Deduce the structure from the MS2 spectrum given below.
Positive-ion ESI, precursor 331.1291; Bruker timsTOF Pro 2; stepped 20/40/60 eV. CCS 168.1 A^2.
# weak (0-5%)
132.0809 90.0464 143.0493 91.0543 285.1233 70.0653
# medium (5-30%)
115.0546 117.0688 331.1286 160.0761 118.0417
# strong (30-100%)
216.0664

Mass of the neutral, [M+H]+ basis: 331.1291 - 1.0073 = 330.1218 Da
Formula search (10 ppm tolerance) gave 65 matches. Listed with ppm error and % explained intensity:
C17H18N2O5 +0.8 ppm, 93%
C10H18N8O3S -1.3 ppm, 93%
C11H19N6O4P +3.9 ppm, 93%
C10H15FN8O4 +5.4 ppm, 93%
Coverage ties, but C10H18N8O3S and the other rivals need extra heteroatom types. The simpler C17H18N2O5 is right (+0.8 ppm; RDBE 10).
Explaining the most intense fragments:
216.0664 C12H10NO3+, loss of C5H9NO2
160.0761 C10H10NO+, loss of C7H9NO4
132.0809 C9H10N+, loss of C8H9NO5
118.0417 C8H6O+, loss of C9H13N2O4
117.0688 C9H9+, loss of C8H10N2O5
115.0546 C9H7+, loss of C8H12N2O5
90.0464 C7H6+, loss of C10H13N2O5
Portions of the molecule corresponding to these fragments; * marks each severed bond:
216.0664 *C(=O)c1ccc(CC2CC(=O)NC2=O)cc1
118.0417 *Cc1ccc(C(*)=O)cc1
90.0464 *Cc1ccc(*)cc1
The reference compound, O=C1CC(Cc2ccc(C(=O)N3CCCC3C(=O)O)cc2)C(=O)N1, has the formula C17H18N2O5.
